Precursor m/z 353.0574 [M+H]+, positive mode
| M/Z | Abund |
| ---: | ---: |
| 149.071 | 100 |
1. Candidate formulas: C12H13N6O3PS (-1.8 ppm), C15H14Cl2N4O2 (+2.1 ppm), C13H10ClF5N4 (-3.7 ppm), C21H9ClN4 (-4.1 ppm); 150 CHNOPSFCl formulas within 10 ppm
2. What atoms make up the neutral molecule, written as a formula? C15H14Cl2N4O2
3. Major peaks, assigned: 149.071 C8H9N2O+
4. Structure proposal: Cn1nc(C(=O)Nc2cc(C(N)=O)c(Cl)cc2Cl)cc1C1CC1
5. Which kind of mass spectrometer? Bruker timsTOF Pro 2
6. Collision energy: 20/40/60 eV combined
7. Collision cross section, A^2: 182.4
